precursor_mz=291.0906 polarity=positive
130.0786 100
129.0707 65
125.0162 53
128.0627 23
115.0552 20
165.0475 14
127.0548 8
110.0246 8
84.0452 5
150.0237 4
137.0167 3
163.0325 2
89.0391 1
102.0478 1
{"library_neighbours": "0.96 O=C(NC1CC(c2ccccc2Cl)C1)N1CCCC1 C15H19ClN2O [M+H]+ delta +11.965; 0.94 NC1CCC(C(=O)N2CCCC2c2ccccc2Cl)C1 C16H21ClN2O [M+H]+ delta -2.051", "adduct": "[M+H]+", "candidate_formulas": "C15H15ClN2O2 (+3.9 ppm), C8H17F3N4S2 (-4.7 ppm), C11H13F3N4S (+7.0 ppm), C18H11FN2O (-7.6 ppm); 47 CHNOPSFCl formulas within 10 ppm", "formula": "C15H15ClN2O2", "smiles": "Clc1ccc(C2CC(NC(=O)c3ncc(C)o3)C2)cc1", "name": "5-methyl-N-[(1r,3r)-3-(4-chlorophenyl)cyclobutyl]-1,3-oxazole-2-carboxamide", "instrument": "Bruker timsTOF Pro 2", "collision_energy": "40 eV", "ccs": "178.4"}
